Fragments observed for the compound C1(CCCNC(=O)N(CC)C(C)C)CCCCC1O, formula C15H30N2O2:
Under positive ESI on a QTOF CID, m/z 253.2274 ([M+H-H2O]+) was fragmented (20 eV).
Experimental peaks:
<mzs>72.0446 88.1121 114.0916 253.2279</mzs>
<intensities>42 24 100 46</intensities>
<ion>"C3H6NO+" "C5H14N+" "C6H12NO+" "C15H29N2O+"</ion>
